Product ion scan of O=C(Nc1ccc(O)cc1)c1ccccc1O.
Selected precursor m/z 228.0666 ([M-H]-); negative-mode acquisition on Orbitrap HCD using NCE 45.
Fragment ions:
strong (>30%): 93.0341 108.0451 134.0243
medium (5-30%): 106.0293 107.0372 118.0295 210.0554 228.0661
weak (<5%): 41.9981 78.0344 94.0293 122.0243
